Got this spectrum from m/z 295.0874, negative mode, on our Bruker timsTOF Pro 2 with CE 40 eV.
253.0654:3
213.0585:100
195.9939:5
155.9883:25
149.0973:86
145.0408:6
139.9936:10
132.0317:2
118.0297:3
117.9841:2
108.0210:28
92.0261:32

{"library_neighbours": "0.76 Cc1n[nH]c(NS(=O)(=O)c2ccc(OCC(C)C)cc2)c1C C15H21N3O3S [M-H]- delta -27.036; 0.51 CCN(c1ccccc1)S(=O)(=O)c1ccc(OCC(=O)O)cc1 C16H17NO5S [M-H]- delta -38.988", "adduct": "[M-H]-", "candidate_formulas": "C12H16N4O3S (+1.2 ppm), C17H13FN2O2 (-4.8 ppm), C14H17ClN2O3 (+6.4 ppm); 41 CHNOPSFCl formulas within 10 ppm", "formula": "C12H16N4O3S", "fragments": "213.0585 C10H13O3S-; 149.0973 C10H13O-", "smiles": "CC(C)COc1ccc(S(=O)(=O)Nc2c[nH]nn2)cc1"}
